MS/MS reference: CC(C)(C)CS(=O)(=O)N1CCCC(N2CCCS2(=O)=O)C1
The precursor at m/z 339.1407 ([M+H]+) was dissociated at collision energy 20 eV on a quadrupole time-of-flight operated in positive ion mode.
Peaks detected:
m/z 84.0813 / 26 C5H10N+, 148.0429 / 11 C5H10NO2S+, 205.1008 / 100 C8H17N2O2S+, 218.1212 / 77 C10H20NO2S+, 339.1411 / 31 C13H27N2O4S2+
